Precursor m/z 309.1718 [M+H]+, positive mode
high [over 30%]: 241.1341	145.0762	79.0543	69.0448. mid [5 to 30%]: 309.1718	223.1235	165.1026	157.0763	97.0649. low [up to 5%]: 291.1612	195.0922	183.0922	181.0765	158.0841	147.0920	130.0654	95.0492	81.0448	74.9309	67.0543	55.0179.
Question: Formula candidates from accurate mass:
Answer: C15H21FN4O2 (-1.1 ppm), C10H22ClFN8 (+1.7 ppm), C18H20N4O (+2.6 ppm), C16H25N2O2P (-2.7 ppm), C12H22F2N4O3 (-4.8 ppm); 14 CHNOPSFCl formulas within 5 ppm
Question: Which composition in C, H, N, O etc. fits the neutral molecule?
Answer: C18H20N4O
Question: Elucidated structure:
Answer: OC1CC(Cn2cccn2)CC1Nc1ccnc2ccccc12
Question: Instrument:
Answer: Orbitrap ID-X
Question: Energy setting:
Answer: NCE 45%
